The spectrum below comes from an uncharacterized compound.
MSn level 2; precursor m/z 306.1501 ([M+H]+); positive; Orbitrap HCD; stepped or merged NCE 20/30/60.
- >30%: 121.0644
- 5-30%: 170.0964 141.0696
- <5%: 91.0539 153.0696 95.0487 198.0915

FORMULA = C20H19NO2
SMILES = COc1ccc(CNC(=O)Cc2cccc3ccccc23)cc1
